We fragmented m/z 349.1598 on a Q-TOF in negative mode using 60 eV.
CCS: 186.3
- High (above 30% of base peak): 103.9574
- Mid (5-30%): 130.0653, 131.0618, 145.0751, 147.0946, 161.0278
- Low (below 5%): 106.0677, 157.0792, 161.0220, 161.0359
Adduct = [M-H]-
Formula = C18H26N2O3S
Smiles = Cc1cccc2c1N(C1CC1)CCN2C(=O)CS(=O)(=O)CC(C)C
